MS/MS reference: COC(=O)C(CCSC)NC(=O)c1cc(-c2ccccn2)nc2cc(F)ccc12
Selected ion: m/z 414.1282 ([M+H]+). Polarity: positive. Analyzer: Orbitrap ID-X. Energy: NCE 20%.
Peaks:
# ABUNDANT, over 30%
414.1282 [C21H21FN3O3S+]
# LESS ABUNDANT, 5 to 30%
119.0850, 251.0608, 354.1053
